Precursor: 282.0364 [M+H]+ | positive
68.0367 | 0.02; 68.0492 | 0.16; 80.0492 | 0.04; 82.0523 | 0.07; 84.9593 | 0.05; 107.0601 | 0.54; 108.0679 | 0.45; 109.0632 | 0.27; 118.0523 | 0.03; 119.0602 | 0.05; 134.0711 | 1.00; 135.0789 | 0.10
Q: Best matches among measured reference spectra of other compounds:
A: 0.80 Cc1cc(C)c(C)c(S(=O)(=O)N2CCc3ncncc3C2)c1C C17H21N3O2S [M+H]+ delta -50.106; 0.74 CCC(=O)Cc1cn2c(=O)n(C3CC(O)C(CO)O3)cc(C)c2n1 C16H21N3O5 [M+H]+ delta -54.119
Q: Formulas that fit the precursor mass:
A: C11H11N3O2S2 (-0.5 ppm), C11H8F5NS (-2.3 ppm), C8H9F2N3O4S (+3.3 ppm), C5H14Cl2FN5OS (+3.9 ppm); 26 CHNOPSFCl formulas within 5 ppm
Q: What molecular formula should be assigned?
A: C11H11N3O2S2
Q: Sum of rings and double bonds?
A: 8
Q: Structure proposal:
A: c1(C2CC2)ncc(NS(=O)(=O)c2ccsc2)cn1
Q: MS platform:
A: Orbitrap ID-X
Q: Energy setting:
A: NCE 60
